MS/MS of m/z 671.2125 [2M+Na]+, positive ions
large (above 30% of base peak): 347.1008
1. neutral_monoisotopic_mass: 324.1110
2. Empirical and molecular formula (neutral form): C18H16N2O4
3. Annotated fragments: 347.1008 C18H16N2NaO4+
4. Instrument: Bruker timsTOF Pro 2
5. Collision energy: 20/40/60 eV combined
6. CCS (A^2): 247.0
